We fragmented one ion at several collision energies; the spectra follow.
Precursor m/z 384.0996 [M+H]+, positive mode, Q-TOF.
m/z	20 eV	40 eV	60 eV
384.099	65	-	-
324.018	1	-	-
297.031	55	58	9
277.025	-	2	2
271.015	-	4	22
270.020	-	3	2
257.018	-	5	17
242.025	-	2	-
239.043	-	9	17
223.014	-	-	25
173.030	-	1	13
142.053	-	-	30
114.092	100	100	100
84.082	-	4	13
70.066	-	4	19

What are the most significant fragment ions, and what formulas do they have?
297.031 C13H8F3N2OS+, 271.015 C11H6F3N2OS+, 257.018 C13H6FN2OS+, 239.043 C11H6F3N2O+, 114.092 C6H12NO+, 84.082 C5H10N+, 70.066 C4H8N+
Suggest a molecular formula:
C17H16F3N3O2S
SMILES:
N#Cc1c(C(F)(F)F)cc(-c2ccco2)nc1SCCN1CCOCC1
